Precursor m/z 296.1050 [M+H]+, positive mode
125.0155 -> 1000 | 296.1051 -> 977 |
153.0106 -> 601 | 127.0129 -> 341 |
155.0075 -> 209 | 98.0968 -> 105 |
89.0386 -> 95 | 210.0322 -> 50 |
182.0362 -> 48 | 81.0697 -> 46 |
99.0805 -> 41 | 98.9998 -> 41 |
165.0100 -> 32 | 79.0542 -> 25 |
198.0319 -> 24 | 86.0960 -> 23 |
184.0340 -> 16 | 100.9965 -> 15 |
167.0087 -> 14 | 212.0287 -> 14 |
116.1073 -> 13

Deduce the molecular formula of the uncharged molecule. C15H18ClNO3. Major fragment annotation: 210.0322 C10H9ClNO2+, 182.0362 C9H9ClNO+, 153.0106 C8H6ClO+, 125.0155 C7H6Cl+, 99.0805 C6H11O+, 98.0968 C6H12N+, 89.0386 C7H5+, 81.0697 C6H9+. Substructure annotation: amide; benzene ring; aryl chloride. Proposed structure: C1(CC)(CNC(=O)C2COc3ccc(Cl)cc32)COC1. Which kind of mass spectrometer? Bruker timsTOF Pro 2. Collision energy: stepped 20/40/60 eV. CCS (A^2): 166.2.
